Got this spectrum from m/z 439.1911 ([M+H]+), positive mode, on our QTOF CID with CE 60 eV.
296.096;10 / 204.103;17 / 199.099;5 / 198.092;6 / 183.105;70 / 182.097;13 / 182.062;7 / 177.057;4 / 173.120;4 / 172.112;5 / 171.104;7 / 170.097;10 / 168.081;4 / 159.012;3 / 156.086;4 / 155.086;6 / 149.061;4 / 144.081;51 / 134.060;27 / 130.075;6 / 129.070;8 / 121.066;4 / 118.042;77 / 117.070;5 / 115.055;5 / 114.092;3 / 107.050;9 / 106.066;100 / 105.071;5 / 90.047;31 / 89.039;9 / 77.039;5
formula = C21H30N2O6S
fragments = 144.081 C10H10N+; 118.042 C8H6O+; 106.066 C7H8N+
smiles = COC(=O)C1(NC(=O)c2ccc(CN3CC(C)OC(C)C3)cc2)CCS(=O)(=O)CC1
